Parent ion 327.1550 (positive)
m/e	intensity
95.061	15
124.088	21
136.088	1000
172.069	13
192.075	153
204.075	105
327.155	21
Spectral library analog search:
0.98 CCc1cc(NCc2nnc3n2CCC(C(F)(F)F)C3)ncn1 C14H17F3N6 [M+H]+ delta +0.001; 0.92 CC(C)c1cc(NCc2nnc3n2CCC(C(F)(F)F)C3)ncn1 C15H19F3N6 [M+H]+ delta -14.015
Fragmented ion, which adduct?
[M+H]+
Top-ranked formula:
C14H17F3N6
Q: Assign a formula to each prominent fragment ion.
204.075 C8H9F3N3+, 192.075 C7H9F3N3+, 136.088 C7H10N3+
What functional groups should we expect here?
pyrimidine; trifluoromethyl
SMILES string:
c12nnc(CNc3cc(C)nc(C)n3)n1CCC(C(F)(F)F)C2
What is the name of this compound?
2,6-dimethyl-N-{[7-(trifluoromethyl)-5H,6H,7H,8H-[1,2,4]triazolo[4,3-a]pyridin-3-yl]methyl}pyrimidin-4-amine
Instrument:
Bruker timsTOF Pro 2
CE:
40 eV
